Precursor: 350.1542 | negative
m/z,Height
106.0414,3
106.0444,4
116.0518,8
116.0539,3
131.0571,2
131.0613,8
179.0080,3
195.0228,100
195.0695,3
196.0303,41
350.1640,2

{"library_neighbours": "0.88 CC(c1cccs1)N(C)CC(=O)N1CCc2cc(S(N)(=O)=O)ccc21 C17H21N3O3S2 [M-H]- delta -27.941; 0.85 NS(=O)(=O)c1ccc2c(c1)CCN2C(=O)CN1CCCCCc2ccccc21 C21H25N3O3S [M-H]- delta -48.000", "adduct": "[M-H]-", "neutral_mass": "351.1617", "formula": "C17H25N3O3S", "precursor_ion": "C17H24N3O3S-", "smiles": "C1CCCC(CC)N1CC(=O)N1CCc2cc(S(N)(=O)=O)ccc21", "instrument": "Bruker timsTOF Pro 2", "collision_energy": "60 eV", "ccs": "194.8"}
